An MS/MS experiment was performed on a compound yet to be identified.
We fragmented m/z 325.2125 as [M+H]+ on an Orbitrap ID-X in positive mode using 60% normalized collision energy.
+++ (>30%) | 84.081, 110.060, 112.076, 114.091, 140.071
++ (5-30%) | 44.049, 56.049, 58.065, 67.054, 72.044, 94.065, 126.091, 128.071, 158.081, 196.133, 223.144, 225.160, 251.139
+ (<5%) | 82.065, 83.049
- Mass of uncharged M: 324.2049
- Precursor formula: C17H29N2O4+
- Fragment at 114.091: C6H12NO+
- MolecularFormula: C17H28N2O4
- Rings/DBs: 5
- Best-matching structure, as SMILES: CC(C)(C)OC(=O)N1CCCC(C(=O)N2CC3COCC3C2)C1
